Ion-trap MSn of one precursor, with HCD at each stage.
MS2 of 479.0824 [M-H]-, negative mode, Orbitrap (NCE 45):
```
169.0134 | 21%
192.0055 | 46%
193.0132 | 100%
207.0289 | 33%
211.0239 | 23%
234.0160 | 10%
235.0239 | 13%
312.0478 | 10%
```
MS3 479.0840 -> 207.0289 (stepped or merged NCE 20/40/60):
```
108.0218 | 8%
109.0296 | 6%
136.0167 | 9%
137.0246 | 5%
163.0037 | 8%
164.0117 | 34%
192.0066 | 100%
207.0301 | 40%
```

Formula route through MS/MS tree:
C21H19O13- -(C11H12O8)-> C10H7O5-
Formula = C21H20O13
Class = Benzene and substituted derivatives
Smiles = COc1c(O)cc2c(c1O)C1OC(COC(=O)c3cc(O)c(O)c(O)c3)C(O)C(O)C1OC2=O
Name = 11-o-Galloylbergenin
Reported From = Peltophorum africanum, Mallotus japonicus and others
